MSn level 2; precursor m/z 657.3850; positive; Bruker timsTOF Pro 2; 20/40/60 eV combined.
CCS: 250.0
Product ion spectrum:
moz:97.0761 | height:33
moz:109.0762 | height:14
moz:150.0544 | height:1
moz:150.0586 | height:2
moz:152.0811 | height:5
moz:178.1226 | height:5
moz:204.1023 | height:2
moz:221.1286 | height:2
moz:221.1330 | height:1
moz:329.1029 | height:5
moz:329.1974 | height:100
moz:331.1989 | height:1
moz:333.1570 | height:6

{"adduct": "[2M+H]+", "formula": "C18H24N4O2", "smiles": "Cc1n[nH]c(C)c1CNC(=O)N1CCOC(C)(c2ccccc2)C1"}
